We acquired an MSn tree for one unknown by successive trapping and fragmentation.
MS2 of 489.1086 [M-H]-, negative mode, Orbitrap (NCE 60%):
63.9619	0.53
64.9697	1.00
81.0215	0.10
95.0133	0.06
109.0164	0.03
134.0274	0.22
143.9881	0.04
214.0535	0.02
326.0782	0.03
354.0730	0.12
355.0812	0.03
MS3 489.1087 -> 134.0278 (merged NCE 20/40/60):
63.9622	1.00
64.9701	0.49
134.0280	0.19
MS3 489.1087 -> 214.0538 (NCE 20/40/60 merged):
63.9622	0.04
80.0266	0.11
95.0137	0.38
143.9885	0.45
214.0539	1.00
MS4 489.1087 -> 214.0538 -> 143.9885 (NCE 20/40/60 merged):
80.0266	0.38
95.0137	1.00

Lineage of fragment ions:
C24H20F3N2O4S- -(C20H12F3NO2)-> C4H8NO2S-
Q: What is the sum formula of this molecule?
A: C24H21F3N2O4S
Q: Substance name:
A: TBOPP
Q: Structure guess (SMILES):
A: O=C(Cn1cc(S(=O)(=O)N2CCCC2)ccc1=O)c1ccc(-c2cccc(C(F)(F)F)c2)cc1
